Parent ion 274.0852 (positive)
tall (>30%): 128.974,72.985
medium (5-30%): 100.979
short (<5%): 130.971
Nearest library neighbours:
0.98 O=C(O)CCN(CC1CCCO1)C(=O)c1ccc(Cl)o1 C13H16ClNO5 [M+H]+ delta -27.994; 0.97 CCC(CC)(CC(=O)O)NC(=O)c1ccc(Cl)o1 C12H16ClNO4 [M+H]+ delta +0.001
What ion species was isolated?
[M+H]+
Neutral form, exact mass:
273.0768
Which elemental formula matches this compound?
C12H16ClNO4
Structure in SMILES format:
COCCC1COCCN1C(=O)c1ccc(Cl)o1
MS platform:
Bruker timsTOF Pro 2
CE:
60 eV
